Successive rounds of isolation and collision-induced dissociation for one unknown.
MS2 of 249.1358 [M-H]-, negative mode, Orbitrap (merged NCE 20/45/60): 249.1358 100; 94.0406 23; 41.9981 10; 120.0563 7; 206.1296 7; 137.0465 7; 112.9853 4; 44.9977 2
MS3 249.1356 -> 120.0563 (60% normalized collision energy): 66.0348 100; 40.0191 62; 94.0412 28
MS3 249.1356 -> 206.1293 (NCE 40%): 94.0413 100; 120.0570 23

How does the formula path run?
C12H17N4O2- -(C6H11NO2)-> C6H6N3-
C12H17N4O2- -(CHNO)-> C11H16N3O-
Question: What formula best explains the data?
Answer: C12H18N4O2
Question: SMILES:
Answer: c1(NC(C)C2CCOCC2)ccc(C(N)=O)nn1
